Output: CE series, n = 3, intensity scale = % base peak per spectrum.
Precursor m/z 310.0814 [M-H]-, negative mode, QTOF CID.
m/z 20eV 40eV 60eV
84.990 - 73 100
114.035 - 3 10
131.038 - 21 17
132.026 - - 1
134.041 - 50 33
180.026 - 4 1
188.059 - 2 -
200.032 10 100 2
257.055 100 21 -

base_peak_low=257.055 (C11H8F3N2O2-); base_peak_high=84.990 (CF3O-)
1. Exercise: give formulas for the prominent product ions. 257.055 C11H8F3N2O2-; 200.032 C9H5F3NO-; 131.038 C8H5NO-; 84.990 CF3O-
2. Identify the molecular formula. C14H12F3N3O2
3. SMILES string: CN(CCC#N)C(=O)c1cc2ccc(OC(F)(F)F)cc2[nH]1
